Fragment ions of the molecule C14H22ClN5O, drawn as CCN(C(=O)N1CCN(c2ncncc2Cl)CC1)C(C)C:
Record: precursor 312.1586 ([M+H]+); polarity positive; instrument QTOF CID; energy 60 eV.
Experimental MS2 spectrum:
ABUNDANT (30-100%): 129.0221
LESS ABUNDANT (5-30%): 102.0113; 103.0070; 130.0176; 156.0328; 75.9960; 93.0457
LOW ABUNDANCE (0-5%): 142.0176; 120.0558; 115.0061; 87.9961; 113.9989; 117.0461; 128.0138; 70.0667; 154.0177; 94.0541
